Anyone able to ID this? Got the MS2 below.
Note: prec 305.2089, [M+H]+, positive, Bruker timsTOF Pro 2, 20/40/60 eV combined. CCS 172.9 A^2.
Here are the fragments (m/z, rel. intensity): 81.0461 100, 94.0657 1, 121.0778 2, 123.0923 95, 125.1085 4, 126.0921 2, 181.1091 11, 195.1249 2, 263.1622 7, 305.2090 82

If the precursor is [M+H]+, then M = 305.2089 - 1.0073 = 304.2016 Da.
Exam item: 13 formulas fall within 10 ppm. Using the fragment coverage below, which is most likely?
C15H24N6O +1.5 ppm, 100%
C12H25FN6O2 -2.2 ppm, 91%
C13H29N4O2P -3.9 ppm, 94%
C12H28N6OS -9.6 ppm, 90%
C15H24N6O was retained as the molecular formula: +1.5 ppm, RDBE 7, best fragment agreement.
Product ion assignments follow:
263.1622 C12H19N6O+, loss of propene (C3H6)
181.1091 C8H13N4O+, loss of C7H12N2
125.1085 C7H13N2+, loss of C8H12N4O
123.0923 C7H11N2+, loss of C8H14N4O
81.0461 C4H5N2+, loss of C11H20N4O
Record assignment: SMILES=COC1CN(Cc2ccnn2C(C)C)CC1c1cn(C)nn1; formula=C15H24N6O
